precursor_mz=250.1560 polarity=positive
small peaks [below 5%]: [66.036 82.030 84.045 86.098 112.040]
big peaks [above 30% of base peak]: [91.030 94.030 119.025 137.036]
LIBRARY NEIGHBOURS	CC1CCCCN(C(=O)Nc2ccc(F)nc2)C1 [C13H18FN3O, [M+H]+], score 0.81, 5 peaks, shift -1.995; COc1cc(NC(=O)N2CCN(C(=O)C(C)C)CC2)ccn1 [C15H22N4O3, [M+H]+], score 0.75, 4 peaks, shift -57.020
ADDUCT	[M+H]+
FORMULA	C13H19N3O2
FRAGMENTS	137.036 C6H5N2O2+, 119.025 C6H3N2O+, 94.030 C5H4NO+, 91.030 C5H3N2+, 66.036 C4H4N+
SMILES	CCOc1cccc(NC(=O)N(CC)C2CC2)n1
INSTRUMENT	Bruker timsTOF Pro 2
COLLISION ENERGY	60 eV
CCS	157.9
